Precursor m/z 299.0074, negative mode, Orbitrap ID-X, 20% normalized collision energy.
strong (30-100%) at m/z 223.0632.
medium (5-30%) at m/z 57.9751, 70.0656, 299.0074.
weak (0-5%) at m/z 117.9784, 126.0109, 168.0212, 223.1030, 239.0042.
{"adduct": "[M-H]-", "formula": "C12H13ClN2OS2", "smiles": "O=C(CCSC1=NCCS1)Nc1ccc(Cl)cc1", "name": "N-(4-chlorophenyl)-3-(4,5-dihydro-1,3-thiazol-2-ylsulfanyl)propanamide"}
